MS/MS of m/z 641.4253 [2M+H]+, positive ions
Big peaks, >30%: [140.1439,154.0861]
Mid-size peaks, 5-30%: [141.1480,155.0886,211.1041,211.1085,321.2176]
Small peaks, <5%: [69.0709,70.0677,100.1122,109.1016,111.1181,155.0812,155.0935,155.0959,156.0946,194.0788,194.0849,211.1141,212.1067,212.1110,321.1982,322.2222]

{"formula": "C18H28N2O3", "fragments": "321.2176 C18H29N2O3+; 211.1085 C10H15N2O3+; 154.0861 C8H12NO2+; 140.1439 C9H18N+; 109.1016 C8H13+", "rdbe": "6", "smiles": "COc1cc(NC(=O)CNC2CCC(C)C(C)C2)cc(OC)c1", "name": "N-(3,5-dimethoxyphenyl)-2-[(3,4-dimethylcyclohexyl)amino]acetamide", "instrument": "Bruker timsTOF Pro 2", "collision_energy": "60 eV", "ccs": "263.4"}
